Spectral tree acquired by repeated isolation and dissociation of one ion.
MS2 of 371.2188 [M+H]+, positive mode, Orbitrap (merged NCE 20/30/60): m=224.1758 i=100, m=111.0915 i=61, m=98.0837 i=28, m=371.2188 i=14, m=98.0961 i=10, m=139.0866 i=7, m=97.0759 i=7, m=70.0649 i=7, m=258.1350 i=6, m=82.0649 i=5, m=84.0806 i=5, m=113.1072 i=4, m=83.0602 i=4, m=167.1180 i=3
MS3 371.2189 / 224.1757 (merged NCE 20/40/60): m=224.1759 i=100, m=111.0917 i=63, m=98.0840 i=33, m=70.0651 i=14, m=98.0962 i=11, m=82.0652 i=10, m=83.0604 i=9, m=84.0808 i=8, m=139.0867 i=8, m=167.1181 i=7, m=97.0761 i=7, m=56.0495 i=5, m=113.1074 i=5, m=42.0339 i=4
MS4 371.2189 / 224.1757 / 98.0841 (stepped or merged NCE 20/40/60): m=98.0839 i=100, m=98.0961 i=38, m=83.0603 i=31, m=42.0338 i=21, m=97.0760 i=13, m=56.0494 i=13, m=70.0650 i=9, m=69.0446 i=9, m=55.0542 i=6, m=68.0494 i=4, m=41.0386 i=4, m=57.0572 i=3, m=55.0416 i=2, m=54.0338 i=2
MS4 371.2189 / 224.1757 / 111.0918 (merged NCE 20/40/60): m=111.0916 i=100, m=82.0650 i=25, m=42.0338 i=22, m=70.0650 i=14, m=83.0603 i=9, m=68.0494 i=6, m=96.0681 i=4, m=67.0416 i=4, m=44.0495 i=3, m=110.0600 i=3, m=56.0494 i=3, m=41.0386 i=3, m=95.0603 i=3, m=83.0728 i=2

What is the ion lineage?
C19H27N6O2+, minus C7H5N3O gives C12H22N3O+, minus C7H12NO gives C5H10N2+
C19H27N6O2+, minus C7H5N3O gives C12H22N3O+, minus C6H11NO gives C6H11N2+
Suggest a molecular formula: C19H26N6O2. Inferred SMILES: O=C(CN1CCN(Cc2nc(-c3ccccn3)no2)CC1)N1CCCCC1.
